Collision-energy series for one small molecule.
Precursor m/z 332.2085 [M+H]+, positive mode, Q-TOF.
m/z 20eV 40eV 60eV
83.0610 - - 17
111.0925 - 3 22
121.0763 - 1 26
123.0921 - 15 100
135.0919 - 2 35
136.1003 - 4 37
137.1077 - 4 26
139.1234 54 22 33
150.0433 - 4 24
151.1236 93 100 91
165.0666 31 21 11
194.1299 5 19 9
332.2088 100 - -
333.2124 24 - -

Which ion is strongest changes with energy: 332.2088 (C17H26N5O2+) at the low end, 123.0921 (C7H11N2+) at the high end.
Which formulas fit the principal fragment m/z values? 194.1299 C10H16N3O+; 165.0666 C8H9N2O2+; 151.1236 C9H15N2+; 139.1234 C8H15N2+; 137.1077 C8H13N2+; 136.1003 C8H12N2+; 135.0919 C8H11N2+; 123.0921 C7H11N2+. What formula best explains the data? C17H25N5O2. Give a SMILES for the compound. CCc1nn(C)c(CC)c1CNC(=O)Nc1ccc(OC)nc1C. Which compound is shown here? 3-[(3,5-diethyl-1-methyl-1H-pyrazol-4-yl)methyl]-1-(6-methoxy-2-methylpyridin-3-yl)urea.
